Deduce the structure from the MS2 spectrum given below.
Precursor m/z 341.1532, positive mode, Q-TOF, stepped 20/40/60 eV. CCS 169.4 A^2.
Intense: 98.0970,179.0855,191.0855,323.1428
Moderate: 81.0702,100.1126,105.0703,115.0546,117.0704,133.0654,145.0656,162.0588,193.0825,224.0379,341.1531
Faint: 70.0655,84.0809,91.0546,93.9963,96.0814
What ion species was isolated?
[M+H]+
Formula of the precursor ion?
C16H25N2O4S+
m/z 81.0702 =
C6H9+
NEUTRAL_LOSSES:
H2O (water) to 323.1428
What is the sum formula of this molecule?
C16H24N2O4S
Please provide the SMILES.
CC1CCCCN1S(=O)(=O)NCC(Cc1ccccc1)C(=O)O
